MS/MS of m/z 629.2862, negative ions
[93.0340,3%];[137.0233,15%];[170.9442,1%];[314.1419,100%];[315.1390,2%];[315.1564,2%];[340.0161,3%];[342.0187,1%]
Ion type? [2M-H]-. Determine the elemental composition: C18H21NO4. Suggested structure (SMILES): O=C(O)c1ccc(OCCNC(=O)C2CC3CC2C2CC32)cc1. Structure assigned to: 4-[2-({tricyclo[3.2.1.0,2,4]octan-6-yl}formamido)ethoxy]benzoic acid. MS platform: Bruker timsTOF Pro 2. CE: 40 eV. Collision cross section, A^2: 250.5.
